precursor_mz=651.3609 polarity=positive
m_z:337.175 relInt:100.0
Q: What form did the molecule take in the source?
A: [2M+Na]+
Q: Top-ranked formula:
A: C16H22N6O
Q: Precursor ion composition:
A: C32H44N12NaO2+
Q: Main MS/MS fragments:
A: 337.175 C16H22N6NaO+
Q: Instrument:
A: Bruker timsTOF Pro 2
Q: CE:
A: 40 eV
Q: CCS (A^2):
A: 259.8
